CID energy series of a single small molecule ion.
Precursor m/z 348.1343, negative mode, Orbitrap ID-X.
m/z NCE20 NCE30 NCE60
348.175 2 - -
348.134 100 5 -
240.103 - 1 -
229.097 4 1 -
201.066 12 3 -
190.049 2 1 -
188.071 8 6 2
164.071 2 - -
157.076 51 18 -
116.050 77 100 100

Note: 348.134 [C20H18N3O3-] is the top peak at low CE, replaced by 116.050 [C8H6N-] once the energy is high.
ADDUCT: [M-H]-
FRAGMENTS: 157.076 C10H9N2-; 116.050 C8H6N-
FORMULA: C20H19N3O3
SMILES: CCOC(=O)c1cccc(NC(=O)c2cc(C)nn2-c2ccccc2)c1
NAME: ETHYL 3-(3-METHYL-1-PHENYL-1H-PYRAZOLE-5-AMIDO)BENZOATE
